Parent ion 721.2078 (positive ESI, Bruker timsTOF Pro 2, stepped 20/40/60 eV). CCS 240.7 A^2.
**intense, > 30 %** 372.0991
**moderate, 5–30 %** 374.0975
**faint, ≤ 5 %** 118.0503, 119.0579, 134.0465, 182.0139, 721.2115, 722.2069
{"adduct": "[2M+Na]+", "formula": "C16H19N3O4S", "fragments": "372.0991 C16H19N3NaO4S+; 119.0579 C5H8N2Na+", "name": "methyl 1-[(1,2-dimethyl-1H-imidazol-4-yl)sulfonyl]-1,2,3,4-tetrahydroquinoline-6-carboxylate", "smiles": "COC(=O)c1ccc2c(c1)CCCN2S(=O)(=O)c1cn(C)c(C)n1"}
